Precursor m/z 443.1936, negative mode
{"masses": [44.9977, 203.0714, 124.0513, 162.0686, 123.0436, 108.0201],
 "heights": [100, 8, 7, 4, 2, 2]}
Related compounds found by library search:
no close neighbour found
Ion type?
[M+HCOO]-
So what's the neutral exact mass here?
398.1954
Possible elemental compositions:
C21H26N4O4 (0.0 ppm), C19H28F2N4OS (+0.5 ppm), C21H34O3S2 (+1.2 ppm), C16H27ClN8O2 (+2.1 ppm), C12H25F3N10S (+4.4 ppm); 43 CHNOPSFCl formulas within 5 ppm
Give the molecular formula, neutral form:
C21H26N4O4
Major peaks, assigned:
203.0714 C12H11O3-, 162.0686 C10H10O2-, 124.0513 C5H6N3O-
Structure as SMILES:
CC(=O)Nc1cnn(C2CCN(C(=O)COc3cccc4c3OC(C)(C)C4)C2)c1
Which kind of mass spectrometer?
Orbitrap ID-X
Which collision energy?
NCE 60%
